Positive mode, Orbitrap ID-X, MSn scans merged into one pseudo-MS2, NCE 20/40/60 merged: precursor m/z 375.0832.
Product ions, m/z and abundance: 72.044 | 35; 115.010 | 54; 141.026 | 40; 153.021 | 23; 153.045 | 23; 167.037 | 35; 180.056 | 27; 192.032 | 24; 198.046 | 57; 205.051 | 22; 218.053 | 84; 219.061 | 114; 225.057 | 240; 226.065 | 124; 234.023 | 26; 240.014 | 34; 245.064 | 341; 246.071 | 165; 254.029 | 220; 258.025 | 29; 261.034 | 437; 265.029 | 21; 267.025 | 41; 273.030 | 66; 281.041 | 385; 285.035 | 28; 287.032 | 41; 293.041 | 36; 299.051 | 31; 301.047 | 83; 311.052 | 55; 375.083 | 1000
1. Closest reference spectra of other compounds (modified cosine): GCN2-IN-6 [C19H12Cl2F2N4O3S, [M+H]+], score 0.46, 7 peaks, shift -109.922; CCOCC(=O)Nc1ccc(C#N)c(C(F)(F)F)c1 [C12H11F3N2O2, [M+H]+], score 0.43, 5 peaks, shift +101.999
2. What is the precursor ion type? [M+H]+
3. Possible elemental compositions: C18H18N2O3S2 (+0.1 ppm), C15H14ClF3N4O2 (+0.5 ppm), C16H19ClO8 (-2.5 ppm), C13H18F3O7P (+4.5 ppm), C19H19O4PS (+4.7 ppm); 85 CHNOPSFCl formulas within 5 ppm
4. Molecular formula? C15H14ClF3N4O2
5. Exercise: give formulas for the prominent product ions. 301.047 C12H9ClF3N4+, 299.051 C12H10ClF2N4O+, 287.032 C11H7ClF3N4+, 261.034 C12H7ClFN4+, 254.029 C11H7ClF2N3+, 245.064 C12H7F2N4+, 240.014 C10H5ClF2N3+, 72.044 C3H6NO+
6. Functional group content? alcohol; nitrile; pyridine; morpholine; trifluoromethyl; aryl chloride
7. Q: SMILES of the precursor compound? Cc1[nH]c2c(N3CCOC(CO)C3)c(C#N)c(C(F)(F)F)nc2c1Cl
